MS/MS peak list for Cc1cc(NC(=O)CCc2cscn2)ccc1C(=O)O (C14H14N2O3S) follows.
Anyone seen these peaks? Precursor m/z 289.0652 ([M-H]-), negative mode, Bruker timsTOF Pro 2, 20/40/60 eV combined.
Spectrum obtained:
82.9964=0.05[C4H3S-] 96.9994=0.19[C4H3NS-] 106.0667=1.00[C7H8N-] 110.0071=0.09[C5H4NS-] 110.9912=0.03 112.0223=0.42[C5H6NS-] 138.0015=0.24[C6H4NOS-] 150.0553=0.07[C8H8NO2-] 211.0880=0.08 218.0647=0.04 245.0760=0.55[C13H13N2OS-] 289.0665=0.82[C14H13N2O3S-]
CCS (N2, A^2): 170.5
